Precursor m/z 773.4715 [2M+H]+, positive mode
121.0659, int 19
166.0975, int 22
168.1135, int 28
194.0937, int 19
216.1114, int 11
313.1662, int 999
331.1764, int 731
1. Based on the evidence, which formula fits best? C21H30N4O3
2. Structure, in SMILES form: Cc1noc(C2CCN(C(=O)NCc3cccc(COC(C)(C)C)c3)CC2)n1
3. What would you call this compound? N-({3-[(tert-butoxy)methyl]phenyl}methyl)-4-(3-methyl-1,2,4-oxadiazol-5-yl)piperidine-1-carboxamide
4. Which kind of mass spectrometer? Bruker timsTOF Pro 2
5. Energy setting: 40 eV
6. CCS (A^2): 279.0
